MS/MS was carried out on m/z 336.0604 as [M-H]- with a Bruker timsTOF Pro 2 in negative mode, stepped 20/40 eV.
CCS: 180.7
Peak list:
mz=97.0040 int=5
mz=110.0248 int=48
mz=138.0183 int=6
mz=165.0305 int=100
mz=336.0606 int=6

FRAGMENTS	110.0248 C5H4NO2-
FORMULA	C15H10F3N3O3
SMILES	c1ccc(C(=O)NCc2nc(-c3cccc(C(F)(F)F)c3)no2)o1
